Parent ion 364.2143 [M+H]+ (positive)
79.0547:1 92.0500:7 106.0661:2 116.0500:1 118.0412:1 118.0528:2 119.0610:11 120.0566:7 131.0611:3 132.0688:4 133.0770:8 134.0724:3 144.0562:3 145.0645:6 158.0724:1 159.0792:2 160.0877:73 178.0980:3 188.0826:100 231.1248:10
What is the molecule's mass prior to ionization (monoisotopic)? 363.2059. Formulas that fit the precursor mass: C9H28F2N9O2P (-0.4 ppm), C15H30ClF4N3 (+1.6 ppm), C21H25N5O (+3.1 ppm), C19H35Cl2NO (-7.0 ppm), C15H30ClN5O3 (+9.1 ppm); 29 CHNOPSFCl formulas within 10 ppm. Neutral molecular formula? C21H25N5O. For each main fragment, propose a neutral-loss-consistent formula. 231.1248 C12H15N4O+; 188.0826 C10H10N3O+; 160.0877 C9H10N3+; 144.0562 C8H6N3+; 131.0611 C8H7N2+. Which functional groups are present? amide; tertiary amine; benzene ring; pyridine; pyrazole. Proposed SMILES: Cc1nc2c(cc1C(=O)NCCN1CCc3ccccc3C1)c(C)nn2C. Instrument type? Bruker timsTOF Pro 2. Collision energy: 60 eV. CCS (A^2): 196.9.
